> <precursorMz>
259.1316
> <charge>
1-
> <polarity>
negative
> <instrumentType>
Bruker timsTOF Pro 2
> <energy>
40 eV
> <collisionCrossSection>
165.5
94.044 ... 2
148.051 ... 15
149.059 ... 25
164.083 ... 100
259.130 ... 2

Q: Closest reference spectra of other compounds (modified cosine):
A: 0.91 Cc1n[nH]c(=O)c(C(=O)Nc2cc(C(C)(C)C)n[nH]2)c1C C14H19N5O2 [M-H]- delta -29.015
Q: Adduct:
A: [M-H]-
Q: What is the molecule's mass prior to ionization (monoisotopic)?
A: 260.1386
Q: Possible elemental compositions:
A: C14H19F3O (+0.3 ppm), C12H16N6O (+1.2 ppm), C17H18F2 (+4.7 ppm), C7H16F4N6 (+6.2 ppm), C6H18F2N6O3 (-7.6 ppm); 14 CHNOPSFCl formulas within 10 ppm
Q: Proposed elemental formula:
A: C12H16N6O
Q: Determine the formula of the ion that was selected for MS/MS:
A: C12H15N6O-
Q: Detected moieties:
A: amide; pyrazole
Q: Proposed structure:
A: CC(C)(C)c1cc(NC(=O)c2nccnc2N)[nH]n1
